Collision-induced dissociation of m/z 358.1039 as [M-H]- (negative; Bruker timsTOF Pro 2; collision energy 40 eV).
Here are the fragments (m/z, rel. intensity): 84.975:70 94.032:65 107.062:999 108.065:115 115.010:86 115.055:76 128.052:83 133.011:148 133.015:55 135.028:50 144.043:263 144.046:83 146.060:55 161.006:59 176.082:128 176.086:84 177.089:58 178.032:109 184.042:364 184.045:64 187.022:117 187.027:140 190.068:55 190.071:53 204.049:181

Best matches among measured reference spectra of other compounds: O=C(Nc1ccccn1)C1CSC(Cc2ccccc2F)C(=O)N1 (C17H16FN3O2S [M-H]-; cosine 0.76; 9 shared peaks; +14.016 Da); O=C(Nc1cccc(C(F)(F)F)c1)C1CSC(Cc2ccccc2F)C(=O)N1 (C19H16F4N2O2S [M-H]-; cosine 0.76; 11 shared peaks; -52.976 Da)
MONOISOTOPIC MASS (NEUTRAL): 359.1104
Write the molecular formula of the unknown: C18H18FN3O2S
Any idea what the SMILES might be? Cc1ccc(NC(=O)C2CSC(Cc3ccccc3F)C(=O)N2)nc1
